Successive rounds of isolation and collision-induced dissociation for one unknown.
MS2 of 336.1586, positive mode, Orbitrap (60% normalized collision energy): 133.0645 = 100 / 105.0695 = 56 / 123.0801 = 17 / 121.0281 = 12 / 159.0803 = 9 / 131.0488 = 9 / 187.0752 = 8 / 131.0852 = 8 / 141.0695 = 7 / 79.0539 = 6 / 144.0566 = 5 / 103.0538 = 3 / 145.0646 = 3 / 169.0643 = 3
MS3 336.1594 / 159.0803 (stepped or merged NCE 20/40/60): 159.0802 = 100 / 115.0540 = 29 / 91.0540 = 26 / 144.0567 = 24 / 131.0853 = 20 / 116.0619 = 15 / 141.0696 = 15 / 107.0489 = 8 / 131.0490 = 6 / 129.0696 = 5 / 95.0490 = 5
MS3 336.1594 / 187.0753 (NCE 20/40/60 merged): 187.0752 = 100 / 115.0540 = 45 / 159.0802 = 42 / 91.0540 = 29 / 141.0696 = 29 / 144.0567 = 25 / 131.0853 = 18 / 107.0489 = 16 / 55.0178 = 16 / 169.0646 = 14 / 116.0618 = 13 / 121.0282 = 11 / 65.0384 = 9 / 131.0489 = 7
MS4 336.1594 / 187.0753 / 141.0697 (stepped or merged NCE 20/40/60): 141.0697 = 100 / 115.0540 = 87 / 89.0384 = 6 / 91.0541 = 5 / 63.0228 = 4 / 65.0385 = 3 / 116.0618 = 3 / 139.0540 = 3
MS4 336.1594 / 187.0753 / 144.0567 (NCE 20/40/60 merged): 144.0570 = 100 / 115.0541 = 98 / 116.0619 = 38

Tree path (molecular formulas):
C21H22NO3+, minus C10H11NO2 gives C11H11O+
C21H22NO3+, minus C9H11NO gives C12H11O2+, minus CH2O2 gives C11H9+
C21H22NO3+, minus C9H11NO gives C12H11O2+, minus C2H3O gives C10H8O+
ADDUCT	[M+H]+
FORMULA	C21H21NO3
SMILES	Cc1ccc(C)c(C(=O)N2CCC3(CC(=O)c4ccccc4O3)C2)c1
